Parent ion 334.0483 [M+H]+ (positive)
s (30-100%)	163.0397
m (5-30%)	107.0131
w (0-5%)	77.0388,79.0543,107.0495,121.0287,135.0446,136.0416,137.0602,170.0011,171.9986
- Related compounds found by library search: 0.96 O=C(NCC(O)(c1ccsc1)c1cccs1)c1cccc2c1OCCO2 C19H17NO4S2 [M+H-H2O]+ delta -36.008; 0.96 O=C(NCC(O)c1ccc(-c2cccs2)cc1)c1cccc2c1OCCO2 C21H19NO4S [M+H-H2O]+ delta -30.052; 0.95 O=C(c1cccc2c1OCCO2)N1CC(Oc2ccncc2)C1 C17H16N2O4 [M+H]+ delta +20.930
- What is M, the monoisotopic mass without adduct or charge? 333.0404
- Neutral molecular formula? C16H12ClNO5
- Label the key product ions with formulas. 163.0397 C9H7O3+, 135.0446 C8H7O2+, 107.0495 C7H7O+, 107.0131 C6H3O2+
- Annotated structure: c12cc(Cl)c(NC(=O)c3cccc4c3OCCO4)cc1OCO2
- Which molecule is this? N-(6-chloro-1,3-dioxaindan-5-yl)-2,3-dihydro-1,4-benzodioxine-5-carboxamide
- Instrument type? Bruker timsTOF Pro 2
- CE: 40 eV
- Collision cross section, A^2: 170.2
